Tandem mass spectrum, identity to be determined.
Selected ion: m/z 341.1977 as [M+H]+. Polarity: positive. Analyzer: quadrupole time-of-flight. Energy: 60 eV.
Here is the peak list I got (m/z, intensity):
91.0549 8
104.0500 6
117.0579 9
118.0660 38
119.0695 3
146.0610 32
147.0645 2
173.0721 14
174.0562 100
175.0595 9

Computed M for [M+H]+: 341.1977 - 1.0073 = 340.1904
formula_candidates=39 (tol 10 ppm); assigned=C19H24N4O2; error=+1.5 ppm; rdbe=10
Fragment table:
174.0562 C10H8NO2+, loss of C9H17N3
173.0721 C10H9N2O+, loss of C9H16N2O
146.0610 C9H8NO+, loss of C10H17N3O
118.0660 C8H8N+, loss of C11H17N3O2
117.0579 C8H7N+, loss of C11H18N3O2
104.0500 C7H6N+, loss of C12H19N3O2
91.0549 C7H7+, loss of C12H18N4O2; benzyl/tropylium
Fragment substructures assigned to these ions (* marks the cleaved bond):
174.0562 *C(=O)c1ccc2c(c1)CCC(=O)N2
146.0610 *c1ccc2c(c1)CCC(=O)N2
Conclusion: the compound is CC(C)(C)C(Cn1ccnc1)NC(=O)c1ccc2c(c1)CCC(=O)N2, formula C19H24N4O2.
